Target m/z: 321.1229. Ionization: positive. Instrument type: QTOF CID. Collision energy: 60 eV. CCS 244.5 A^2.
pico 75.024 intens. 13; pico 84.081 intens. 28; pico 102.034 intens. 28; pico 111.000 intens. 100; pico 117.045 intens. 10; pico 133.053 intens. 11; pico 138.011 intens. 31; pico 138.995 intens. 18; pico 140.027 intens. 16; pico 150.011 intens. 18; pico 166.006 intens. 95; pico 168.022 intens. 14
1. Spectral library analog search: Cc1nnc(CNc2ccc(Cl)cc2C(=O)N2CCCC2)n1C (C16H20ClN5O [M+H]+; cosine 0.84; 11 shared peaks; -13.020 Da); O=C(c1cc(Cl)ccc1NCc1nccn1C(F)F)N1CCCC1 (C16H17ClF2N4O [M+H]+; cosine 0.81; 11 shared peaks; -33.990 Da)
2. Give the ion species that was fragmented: [M+H]+
3. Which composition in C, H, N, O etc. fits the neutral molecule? C14H17ClN6O
4. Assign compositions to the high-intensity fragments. 166.006 C8H5ClNO+, 150.011 C8H5ClN+, 138.011 C7H5ClN+, 111.000 C6H4Cl+, 102.034 C7H4N+
5. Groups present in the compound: amide; aniline nitrogen; benzene ring; pyrrolidine; aryl chloride
6. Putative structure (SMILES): Cn1nnnc1CNc1ccc(Cl)cc1C(=O)N1CCCC1
